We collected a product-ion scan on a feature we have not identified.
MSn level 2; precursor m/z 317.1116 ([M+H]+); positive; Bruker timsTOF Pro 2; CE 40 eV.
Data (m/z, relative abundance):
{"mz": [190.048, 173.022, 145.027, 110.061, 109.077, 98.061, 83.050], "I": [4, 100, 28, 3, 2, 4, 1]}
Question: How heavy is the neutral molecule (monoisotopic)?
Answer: 316.1035
Question: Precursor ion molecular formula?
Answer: C14H16F3N2O3+
Question: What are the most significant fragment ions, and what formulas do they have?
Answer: 173.022 C8H4F3O+, 145.027 C7H4F3+, 98.061 C5H8NO+
Question: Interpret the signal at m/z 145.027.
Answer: C7H4F3+
Question: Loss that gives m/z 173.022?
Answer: C6H12N2O2
Question: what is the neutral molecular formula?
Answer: C14H15F3N2O3
Question: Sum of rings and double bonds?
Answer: 7
Question: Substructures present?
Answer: amide; alcohol; benzene ring; piperidine; aryl fluoride
Question: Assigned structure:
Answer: NC(=O)C1(O)CCN(C(=O)c2ccc(F)c(C(F)F)c2)CC1
